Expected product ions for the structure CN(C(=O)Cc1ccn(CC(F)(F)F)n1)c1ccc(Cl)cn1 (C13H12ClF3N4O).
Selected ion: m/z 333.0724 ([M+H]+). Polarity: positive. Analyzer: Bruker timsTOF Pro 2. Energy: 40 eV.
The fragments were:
m/z|intensity|label
108.0687|0.03|C6H8N2+
110.0214|0.03|
128.0140|0.09|C8H2NO+
141.0217|0.02|C6H6ClN2+
143.0375|1.00|C6H8ClN2+
163.0481|0.94|C6H6F3N2+
191.0430|0.11|
